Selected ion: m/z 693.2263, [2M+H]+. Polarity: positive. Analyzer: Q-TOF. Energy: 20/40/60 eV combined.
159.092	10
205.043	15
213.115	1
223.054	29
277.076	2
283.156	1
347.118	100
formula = C16H18N4O3S
rdbe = 10
smiles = Cc1ccccc1-n1ccnc1S(=O)(=O)Cc1noc(C(C)C)n1
name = 3-({[1-(2-methylphenyl)-1H-imidazol-2-yl]sulfonyl}methyl)-5-(propan-2-yl)-1,2,4-oxadiazole
